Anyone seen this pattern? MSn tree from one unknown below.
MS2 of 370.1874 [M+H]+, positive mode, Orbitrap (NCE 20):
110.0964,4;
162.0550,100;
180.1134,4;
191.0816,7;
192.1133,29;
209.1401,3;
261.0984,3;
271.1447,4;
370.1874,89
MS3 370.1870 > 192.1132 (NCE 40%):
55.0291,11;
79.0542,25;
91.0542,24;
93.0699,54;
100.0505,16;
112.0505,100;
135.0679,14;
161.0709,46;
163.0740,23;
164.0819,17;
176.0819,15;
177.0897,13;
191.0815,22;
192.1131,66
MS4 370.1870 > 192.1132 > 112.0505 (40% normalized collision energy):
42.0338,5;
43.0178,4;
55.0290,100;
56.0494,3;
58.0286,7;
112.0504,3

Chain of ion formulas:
C19H24N5O3+ -(C9H10N2O2)-> C10H14N3O+ -(C6H8)-> C4H6N3O+
Formula	C19H23N5O3
Smiles	Cn1c(C2C(C3CC3)CCN2C(=O)c2cnc3c(c2)CCOC3)n[nH]c1=O
